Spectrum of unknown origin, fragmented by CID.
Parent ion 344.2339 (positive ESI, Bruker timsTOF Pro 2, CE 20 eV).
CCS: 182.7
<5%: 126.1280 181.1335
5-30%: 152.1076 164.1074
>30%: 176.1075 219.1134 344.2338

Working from [M+H]+: M = 344.2339 - 1.0073 = 343.2266 Da.
Neutral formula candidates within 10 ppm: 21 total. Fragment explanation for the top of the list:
C13H29N9S -0.1 ppm, 62%
C11H31FN7O2P +1.6 ppm, 62%
C20H29N3O2 +1.9 ppm, 100%
C10H27F2N9O2 +3.0 ppm, 81%
C20H29N3O2 explains the most fragment signal, so it is taken as the formula (+1.9 ppm, 8 rings plus double bonds).
Fragment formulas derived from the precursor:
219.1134 C12H15N2O2+, loss of C8H15N
176.1075 C11H14NO+, loss of C9H16N2O
164.1074 C10H14NO+, loss of C10H16N2O
152.1076 C9H14NO+, loss of C11H16N2O
Here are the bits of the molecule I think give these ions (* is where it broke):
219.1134 *C(=O)NCc1ccccc1N1CCOCC1
176.1075 *Cc1ccccc1N1CCOCC1
164.1074 *c1ccccc1N1CCOCC1
152.1076 *C(=O)N(C1CCCC1)C1CC1
This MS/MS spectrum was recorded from O=C(NCc1ccccc1N1CCOCC1)N(C1CCCC1)C1CC1, which has the formula C20H29N3O2.
